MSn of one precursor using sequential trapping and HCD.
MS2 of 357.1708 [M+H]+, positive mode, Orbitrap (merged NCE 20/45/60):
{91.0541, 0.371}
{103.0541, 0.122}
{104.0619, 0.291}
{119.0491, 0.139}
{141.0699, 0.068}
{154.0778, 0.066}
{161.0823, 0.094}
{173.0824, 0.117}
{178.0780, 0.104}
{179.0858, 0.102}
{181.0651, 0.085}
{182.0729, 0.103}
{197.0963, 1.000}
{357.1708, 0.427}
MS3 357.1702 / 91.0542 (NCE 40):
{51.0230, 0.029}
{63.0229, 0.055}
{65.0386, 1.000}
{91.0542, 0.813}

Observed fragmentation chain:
C22H21N4O+, minus C15H14N4O gives C7H7+
Q: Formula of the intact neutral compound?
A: C22H20N4O
Q: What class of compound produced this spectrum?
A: Diphenylethers
Q: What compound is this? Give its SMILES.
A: Nc1ccc2ncnc(NCCc3ccc(Oc4ccccc4)cc3)c2c1
